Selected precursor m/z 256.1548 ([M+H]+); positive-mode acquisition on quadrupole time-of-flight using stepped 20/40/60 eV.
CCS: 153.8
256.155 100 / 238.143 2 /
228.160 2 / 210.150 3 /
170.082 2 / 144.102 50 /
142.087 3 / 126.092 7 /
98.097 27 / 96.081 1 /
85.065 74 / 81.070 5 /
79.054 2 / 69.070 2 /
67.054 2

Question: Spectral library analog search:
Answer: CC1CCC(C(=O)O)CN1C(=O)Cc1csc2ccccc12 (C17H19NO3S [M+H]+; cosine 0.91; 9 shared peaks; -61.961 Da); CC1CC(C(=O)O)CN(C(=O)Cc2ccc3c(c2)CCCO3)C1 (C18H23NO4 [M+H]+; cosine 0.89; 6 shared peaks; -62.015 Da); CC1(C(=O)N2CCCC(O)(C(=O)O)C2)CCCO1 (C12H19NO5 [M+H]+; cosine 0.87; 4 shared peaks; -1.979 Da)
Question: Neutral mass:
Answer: 255.1471
Question: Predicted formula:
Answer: C13H21NO4
Question: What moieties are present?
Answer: carboxylic acid; amide; pyrrolidine
Question: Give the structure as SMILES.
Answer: CC1CCOC1C(=O)N1CC(C)C(C)(C(=O)O)C1
